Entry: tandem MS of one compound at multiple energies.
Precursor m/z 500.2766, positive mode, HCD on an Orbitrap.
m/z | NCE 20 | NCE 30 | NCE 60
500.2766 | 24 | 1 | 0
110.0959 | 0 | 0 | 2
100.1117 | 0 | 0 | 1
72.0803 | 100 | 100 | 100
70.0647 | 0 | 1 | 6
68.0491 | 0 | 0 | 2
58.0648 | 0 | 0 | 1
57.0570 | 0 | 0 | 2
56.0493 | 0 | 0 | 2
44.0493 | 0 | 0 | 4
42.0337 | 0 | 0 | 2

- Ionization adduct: [M+H]+
- Key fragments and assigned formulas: 72.0803 C4H10N+
- Which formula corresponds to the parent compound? C28H33N7O2
- Superclass/class: Indoles and derivatives / N-alkylindoles
- What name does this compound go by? osimertinib
- Annotation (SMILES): C=CC(=O)Nc1cc(Nc2nccc(-c3cn(C)c4ccccc34)n2)c(OC)cc1N(C)CCN(C)C
